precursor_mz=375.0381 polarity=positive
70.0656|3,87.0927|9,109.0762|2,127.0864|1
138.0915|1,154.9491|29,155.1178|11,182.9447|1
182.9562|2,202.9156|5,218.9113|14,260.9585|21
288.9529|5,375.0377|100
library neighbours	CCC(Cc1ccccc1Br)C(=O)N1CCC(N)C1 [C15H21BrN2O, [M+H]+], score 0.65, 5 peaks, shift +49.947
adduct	[M+H]+
formula	C14H19BrN2O3S
smiles	NC1CCN(C(=O)CCCS(=O)(=O)c2ccc(Br)cc2)C1
instrument	Bruker timsTOF Pro 2
collision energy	20/40/60 eV combined
ccs	178.6
